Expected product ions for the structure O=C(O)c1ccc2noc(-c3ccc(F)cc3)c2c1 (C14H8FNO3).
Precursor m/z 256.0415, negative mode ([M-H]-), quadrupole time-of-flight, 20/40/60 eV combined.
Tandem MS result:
strong, over 30%: 211.045
medium, 5 to 30%: 182.041, 183.049, 210.036
weak, up to 5%: 162.035, 163.042, 256.041
Ion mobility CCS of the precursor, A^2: 218.4
